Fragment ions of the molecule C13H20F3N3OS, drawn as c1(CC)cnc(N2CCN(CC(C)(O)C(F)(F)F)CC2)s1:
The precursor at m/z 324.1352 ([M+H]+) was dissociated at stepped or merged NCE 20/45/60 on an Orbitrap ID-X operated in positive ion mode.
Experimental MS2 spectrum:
High: 324.135 [C13H21F3N3OS+]; 155.064 [C7H11N2S+]. Mid: 196.095 [C8H13F3NO+]; 181.080 [C9H13N2S+]; 170.079 [C6H11F3NO+]; 152.068 [C6H9F3N+]; 141.048 [C6H9N2S+]; 140.040 [C6H8N2S+]; 128.053; 91.035 [C4H5F2+]; 87.026; 74.040; 56.049 [C3H6N+]. Low: 166.056 [C8H10N2S+]; 85.011; 65.020 [C2H3F2+].
